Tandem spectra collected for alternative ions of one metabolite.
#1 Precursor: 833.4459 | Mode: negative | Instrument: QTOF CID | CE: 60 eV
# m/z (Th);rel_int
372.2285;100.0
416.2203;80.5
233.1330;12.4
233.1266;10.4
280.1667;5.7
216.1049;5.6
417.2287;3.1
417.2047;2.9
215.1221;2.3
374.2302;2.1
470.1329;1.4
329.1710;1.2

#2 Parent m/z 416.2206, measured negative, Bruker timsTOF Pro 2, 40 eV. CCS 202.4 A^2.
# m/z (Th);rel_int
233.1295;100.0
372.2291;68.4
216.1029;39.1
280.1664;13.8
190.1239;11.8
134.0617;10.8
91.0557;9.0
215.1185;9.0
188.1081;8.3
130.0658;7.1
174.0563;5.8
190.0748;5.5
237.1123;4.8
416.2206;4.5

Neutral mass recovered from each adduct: 417.2266 from 833.4459 as [2M-H]-, 417.2279 from 416.2206 as [M-H]-.
{"formula": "C22H31N3O5", "fragments": "from the [2M-H]- precursor, 416.2203 C22H30N3O5-, 372.2285 C21H30N3O3-, 280.1667 C14H22N3O3-, 216.1049 C13H14NO2-", "smiles": "C1(=O)C(NC(=O)C(NC(=O)c2ccc(C)cc2)C(C)C)CCN1C(C(=O)O)C(C)C"}
